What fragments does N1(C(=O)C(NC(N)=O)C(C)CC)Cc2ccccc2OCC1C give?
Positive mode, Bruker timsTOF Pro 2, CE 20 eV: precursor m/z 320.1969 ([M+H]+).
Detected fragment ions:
303.171,65 277.192,145 197.129,38 164.108,1000 157.097,38 129.103,245 86.097,72
Collision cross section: 172.7
